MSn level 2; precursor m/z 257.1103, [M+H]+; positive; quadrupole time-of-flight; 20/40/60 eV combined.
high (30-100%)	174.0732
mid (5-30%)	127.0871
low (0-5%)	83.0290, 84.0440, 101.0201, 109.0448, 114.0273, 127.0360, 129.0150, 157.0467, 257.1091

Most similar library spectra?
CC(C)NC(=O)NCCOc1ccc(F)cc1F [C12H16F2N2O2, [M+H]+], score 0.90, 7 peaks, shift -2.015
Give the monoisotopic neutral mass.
256.1023
Which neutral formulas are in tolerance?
C7H20N4O2S2 (+1.0 ppm), C15H16N2S (-1.5 ppm), C12H14F2N2O2 (+2.7 ppm), C15H13FN2O (+7.2 ppm), C7H17FN4O3S (+9.7 ppm); 17 CHNOPSFCl formulas within 10 ppm
Chemical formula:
C12H14F2N2O2
Propose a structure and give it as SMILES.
C=CCNC(=O)NCCOc1ccc(F)cc1F
